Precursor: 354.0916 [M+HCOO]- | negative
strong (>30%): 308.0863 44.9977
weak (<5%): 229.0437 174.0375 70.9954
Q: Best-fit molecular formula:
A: C17H15N3OS
Q: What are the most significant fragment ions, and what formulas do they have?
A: 308.0863 C17H14N3OS-, 174.0375 C10H8NS-
Q: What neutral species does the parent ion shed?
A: CH2O2 (formic acid from the adduct) to 308.0863
Q: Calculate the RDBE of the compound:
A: 12
Q: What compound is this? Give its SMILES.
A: s1cc(C)nc1-c1ccc(CNC(=O)c2cccnc2)cc1
Q: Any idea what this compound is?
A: N-{[4-(4-METHYL-1,3-THIAZOL-2-YL)PHENYL]METHYL}PYRIDINE-3-CARBOXAMIDE
Q: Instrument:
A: Orbitrap ID-X
Q: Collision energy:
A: NCE 15/20/60 merged
